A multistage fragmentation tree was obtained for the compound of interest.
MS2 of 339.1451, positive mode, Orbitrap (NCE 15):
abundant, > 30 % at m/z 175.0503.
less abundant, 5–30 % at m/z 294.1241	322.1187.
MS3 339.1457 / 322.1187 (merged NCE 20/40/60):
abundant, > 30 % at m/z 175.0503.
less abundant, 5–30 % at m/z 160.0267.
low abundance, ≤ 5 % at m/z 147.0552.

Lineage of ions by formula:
C18H19N4O3+, minus H3N gives C18H16N3O3+
What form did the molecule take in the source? [M+H]+
What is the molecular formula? C18H18N4O3
Proposed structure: c1ccc(CC(NC(=O)c2cnn3ccc(OC)cc23)C(N)=O)cc1
